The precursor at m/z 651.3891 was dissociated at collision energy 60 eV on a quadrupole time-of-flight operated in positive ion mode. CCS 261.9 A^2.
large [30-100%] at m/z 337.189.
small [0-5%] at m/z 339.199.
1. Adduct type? [2M+Na]+
2. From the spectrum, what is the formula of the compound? C19H26N2O2
3. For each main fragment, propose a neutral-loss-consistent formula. 337.189 C19H26N2NaO2+
4. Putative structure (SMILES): Cc1cccc(C2CCCCN2C(=O)CNC(=O)C2CC2)c1C
5. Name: N-{2-[2-(2,3-dimethylphenyl)piperidin-1-yl]-2-oxoethyl}cyclopropanecarboxamide
